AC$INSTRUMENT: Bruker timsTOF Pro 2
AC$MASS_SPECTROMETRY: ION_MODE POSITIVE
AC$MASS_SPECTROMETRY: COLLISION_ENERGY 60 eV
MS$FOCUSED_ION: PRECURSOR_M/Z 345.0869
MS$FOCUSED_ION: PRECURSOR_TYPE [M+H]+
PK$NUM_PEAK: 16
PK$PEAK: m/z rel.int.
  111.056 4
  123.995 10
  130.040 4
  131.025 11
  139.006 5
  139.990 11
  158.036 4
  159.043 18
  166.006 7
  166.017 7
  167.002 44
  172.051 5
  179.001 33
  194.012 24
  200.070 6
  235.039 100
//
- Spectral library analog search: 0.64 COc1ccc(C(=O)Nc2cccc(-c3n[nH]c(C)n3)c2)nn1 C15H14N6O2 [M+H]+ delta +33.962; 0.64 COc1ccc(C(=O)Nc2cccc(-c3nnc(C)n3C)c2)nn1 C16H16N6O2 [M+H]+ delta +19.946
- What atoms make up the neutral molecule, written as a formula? C15H13ClN6O2
- Translate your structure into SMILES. COc1ccc(C(=O)Nc2ccc(-c3n[nH]c(C)n3)c(Cl)c2)nn1
- Name: N-[3-chloro-4-(5-methyl-1H-1,2,4-triazol-3-yl)phenyl]-6-methoxypyridazine-3-carboxamide
